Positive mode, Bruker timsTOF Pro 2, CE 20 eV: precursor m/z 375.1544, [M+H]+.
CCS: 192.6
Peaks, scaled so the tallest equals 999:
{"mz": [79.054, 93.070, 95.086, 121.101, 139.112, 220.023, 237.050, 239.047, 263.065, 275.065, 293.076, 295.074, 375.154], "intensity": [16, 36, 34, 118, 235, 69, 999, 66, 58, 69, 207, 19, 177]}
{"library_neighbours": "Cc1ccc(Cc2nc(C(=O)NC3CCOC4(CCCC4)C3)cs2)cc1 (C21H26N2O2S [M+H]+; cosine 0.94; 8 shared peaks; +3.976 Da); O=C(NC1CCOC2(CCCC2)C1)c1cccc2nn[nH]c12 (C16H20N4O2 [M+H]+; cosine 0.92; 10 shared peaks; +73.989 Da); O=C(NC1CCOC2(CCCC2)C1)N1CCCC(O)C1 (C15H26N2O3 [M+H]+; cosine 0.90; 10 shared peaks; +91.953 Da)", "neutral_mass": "374.1464", "candidate_formulas": "C20H23FN2O2S (+1.9 ppm), C13H28Cl2N4O4 (-4.4 ppm), C14H26Cl2F2N4O (+5.2 ppm), C15H21F3N6S (-7.8 ppm), C11H27ClN6O4S (-8.5 ppm); 105 CHNOPSFCl formulas within 10 ppm", "formula": "C20H23FN2O2S", "fragments": "293.076 C14H14FN2O2S+; 237.050 C11H10FN2OS+; 220.023 C11H7FNOS+; 139.112 C9H15O+; 121.101 C9H13+", "groups": "amide; benzene ring; thiazole; aryl fluoride", "smiles": "O=C(NC1CCOC2(CCCC2)C1)c1csc(Cc2ccccc2F)n1"}
